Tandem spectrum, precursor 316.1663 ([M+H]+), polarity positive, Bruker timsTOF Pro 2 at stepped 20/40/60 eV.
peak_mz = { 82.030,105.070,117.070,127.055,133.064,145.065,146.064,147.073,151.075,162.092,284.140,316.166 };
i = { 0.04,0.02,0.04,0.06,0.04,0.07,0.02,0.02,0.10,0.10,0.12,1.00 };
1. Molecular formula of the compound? C17H21N3O3
2. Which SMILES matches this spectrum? COCc1nc(OC)cc(N2CCc3ccc(O)cc3CC2)n1
3. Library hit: 3-[6-methoxy-2-(methoxymethyl)pyrimidin-4-yl]-2,3,4,5-tetrahydro-1H-3-benzazepin-7-ol
